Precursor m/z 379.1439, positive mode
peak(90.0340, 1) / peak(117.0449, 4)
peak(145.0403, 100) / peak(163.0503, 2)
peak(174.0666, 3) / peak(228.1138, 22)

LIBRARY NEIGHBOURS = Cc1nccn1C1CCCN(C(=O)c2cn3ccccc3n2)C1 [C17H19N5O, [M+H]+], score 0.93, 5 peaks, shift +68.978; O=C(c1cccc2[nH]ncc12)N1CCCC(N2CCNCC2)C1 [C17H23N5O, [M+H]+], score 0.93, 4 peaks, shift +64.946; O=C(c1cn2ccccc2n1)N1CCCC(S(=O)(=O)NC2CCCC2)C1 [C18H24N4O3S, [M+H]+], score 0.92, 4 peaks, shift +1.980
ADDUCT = [M+H]+
FORMULA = C17H22N4O4S
SMILES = O=C(c1cn2ccccc2n1)N1CCCC(S(=O)(=O)N2CCOCC2)C1
NAME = 4-[(1-{imidazo[1,2-a]pyridine-2-carbonyl}piperidin-3-yl)sulfonyl]morpholine
INSTRUMENT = Bruker timsTOF Pro 2
COLLISION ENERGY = 40 eV
CCS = 184.3
